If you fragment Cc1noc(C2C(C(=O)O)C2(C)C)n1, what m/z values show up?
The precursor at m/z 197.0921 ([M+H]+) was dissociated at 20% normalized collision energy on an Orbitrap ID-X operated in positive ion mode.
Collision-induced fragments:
strong (>30%): 83.0239 151.0866 179.0816
medium (5-30%): 67.0542 95.0491 123.0440 197.0922
